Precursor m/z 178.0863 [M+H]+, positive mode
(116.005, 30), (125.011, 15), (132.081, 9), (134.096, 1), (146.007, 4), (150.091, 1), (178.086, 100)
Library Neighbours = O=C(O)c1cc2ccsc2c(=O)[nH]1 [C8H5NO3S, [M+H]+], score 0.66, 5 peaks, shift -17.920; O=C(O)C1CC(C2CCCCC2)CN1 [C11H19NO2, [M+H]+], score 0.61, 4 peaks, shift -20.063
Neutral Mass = 177.0790
Formula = C10H11NO2
Smiles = c1cc2c(cc1CC(=O)O)NCC2
Name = 2-(2,3-dihydro-1H-indol-6-yl)acetic acid
Instrument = Orbitrap ID-X
Collision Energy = NCE 20
